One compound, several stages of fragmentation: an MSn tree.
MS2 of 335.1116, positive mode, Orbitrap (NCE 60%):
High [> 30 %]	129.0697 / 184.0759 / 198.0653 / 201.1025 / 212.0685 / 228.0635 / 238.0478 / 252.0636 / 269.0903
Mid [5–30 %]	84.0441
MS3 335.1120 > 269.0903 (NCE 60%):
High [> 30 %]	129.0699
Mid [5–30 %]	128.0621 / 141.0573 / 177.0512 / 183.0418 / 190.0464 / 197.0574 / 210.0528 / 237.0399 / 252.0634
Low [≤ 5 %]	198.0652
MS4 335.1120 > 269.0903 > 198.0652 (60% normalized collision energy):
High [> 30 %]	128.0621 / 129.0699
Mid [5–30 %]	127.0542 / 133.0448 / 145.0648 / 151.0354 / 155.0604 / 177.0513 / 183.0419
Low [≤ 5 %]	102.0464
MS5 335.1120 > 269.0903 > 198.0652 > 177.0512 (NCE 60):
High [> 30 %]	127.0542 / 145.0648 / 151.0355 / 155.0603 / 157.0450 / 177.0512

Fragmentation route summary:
C16H14F3N4O+ -(C3H2N2)-> C13H12F3N2O+
- Precursor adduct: [M+H]+
- What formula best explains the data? C16H13F3N4O
- Record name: BQU57
- What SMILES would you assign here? Cc1nn(C)c2c1C(c1ccc(C(F)(F)F)cc1)C(C#N)=C(N)O2
